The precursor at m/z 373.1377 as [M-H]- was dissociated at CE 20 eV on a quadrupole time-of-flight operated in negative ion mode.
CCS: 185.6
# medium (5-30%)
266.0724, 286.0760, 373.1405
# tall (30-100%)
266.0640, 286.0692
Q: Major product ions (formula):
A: 286.0692 C13H11F3NO3-
Q: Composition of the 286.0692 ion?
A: C13H11F3NO3-
Q: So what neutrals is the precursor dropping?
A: C4H9NO (morpholine) to 286.0692
Q: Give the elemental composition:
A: C17H21F3N2O4
Q: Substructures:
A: amide; benzene ring; morpholine; trifluoromethyl
Q: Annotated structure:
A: O=C(CCC(=O)N1CCOCC1)NCc1cccc(OCC(F)(F)F)c1
